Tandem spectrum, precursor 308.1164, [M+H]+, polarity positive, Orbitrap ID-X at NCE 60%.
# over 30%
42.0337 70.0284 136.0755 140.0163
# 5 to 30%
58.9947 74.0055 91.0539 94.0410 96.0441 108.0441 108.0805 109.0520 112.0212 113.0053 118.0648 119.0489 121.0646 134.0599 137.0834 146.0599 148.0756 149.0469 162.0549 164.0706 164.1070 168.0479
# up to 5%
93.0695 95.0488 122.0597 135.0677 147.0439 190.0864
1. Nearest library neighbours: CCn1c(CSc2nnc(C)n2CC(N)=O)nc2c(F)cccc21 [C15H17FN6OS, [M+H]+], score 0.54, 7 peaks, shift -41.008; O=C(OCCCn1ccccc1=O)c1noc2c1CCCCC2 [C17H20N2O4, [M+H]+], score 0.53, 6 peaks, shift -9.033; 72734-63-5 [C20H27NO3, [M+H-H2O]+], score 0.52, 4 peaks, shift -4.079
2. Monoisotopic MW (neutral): 307.1103
3. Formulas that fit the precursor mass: C8H18ClN9S (-1.0 ppm), C14H18N3O3P (+1.8 ppm), C13H17N5O2S (-3.8 ppm), C13H23ClNO3P (-4.2 ppm); 21 CHNOPSFCl formulas within 5 ppm
4. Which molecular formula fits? C13H17N5O2S
5. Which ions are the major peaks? 164.0706 C9H10NO2+, 137.0834 C8H11NO+, 136.0755 C8H10NO+, 121.0646 C8H9O+, 119.0489 C8H7O+, 108.0441 C6H6NO+, 70.0284 C3H4NO+, 42.0337 C2H4N+
6. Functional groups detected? amide; thioether; benzene ring
7. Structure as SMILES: CCOc1ccc(NC(=O)C(C)Sc2nnnn2C)cc1
